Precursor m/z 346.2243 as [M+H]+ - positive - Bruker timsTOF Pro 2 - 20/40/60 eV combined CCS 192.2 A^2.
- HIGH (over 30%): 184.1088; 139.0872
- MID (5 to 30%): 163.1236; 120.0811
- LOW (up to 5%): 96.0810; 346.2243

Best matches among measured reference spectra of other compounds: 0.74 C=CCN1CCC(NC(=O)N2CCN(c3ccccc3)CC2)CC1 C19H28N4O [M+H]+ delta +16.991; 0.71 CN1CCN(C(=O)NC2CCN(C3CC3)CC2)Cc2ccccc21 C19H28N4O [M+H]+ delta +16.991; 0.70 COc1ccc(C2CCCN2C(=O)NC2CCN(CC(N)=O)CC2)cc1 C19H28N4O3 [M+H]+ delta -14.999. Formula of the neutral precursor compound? C18H27N5O2. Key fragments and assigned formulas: 184.1088 C8H14N3O2+; 163.1236 C10H15N2+; 139.0872 C7H11N2O+. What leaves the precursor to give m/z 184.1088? C10H14N2. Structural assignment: O=C(N)CN1CCC(NC(=O)N2CCN(c3ccccc3)CC2)CC1. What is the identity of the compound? N-[1-(carbamoylmethyl)piperidin-4-yl]-4-phenylpiperazine-1-carboxamide.
